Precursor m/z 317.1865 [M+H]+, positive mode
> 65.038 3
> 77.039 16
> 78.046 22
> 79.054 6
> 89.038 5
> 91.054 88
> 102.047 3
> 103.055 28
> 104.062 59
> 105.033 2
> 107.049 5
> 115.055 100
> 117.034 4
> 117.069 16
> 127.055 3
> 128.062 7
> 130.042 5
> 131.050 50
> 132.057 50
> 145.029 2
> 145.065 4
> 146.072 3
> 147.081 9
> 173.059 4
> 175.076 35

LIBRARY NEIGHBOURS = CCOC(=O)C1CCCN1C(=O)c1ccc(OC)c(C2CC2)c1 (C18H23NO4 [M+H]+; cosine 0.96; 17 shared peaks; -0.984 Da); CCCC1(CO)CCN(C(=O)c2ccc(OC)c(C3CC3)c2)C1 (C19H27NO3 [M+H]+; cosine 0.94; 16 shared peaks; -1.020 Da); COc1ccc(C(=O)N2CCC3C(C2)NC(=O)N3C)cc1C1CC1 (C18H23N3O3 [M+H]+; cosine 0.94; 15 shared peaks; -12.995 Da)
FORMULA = C18H24N2O3
DIAGNOSTIC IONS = 91.054 = benzyl/tropylium; 77.039 = phenyl
RDBE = 8
SMILES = COc1ccc(C(=O)NC2CCC(=O)NC2(C)C)cc1C1CC1
INSTRUMENT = Bruker timsTOF Pro 2
COLLISION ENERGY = 60 eV
CCS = 184.5
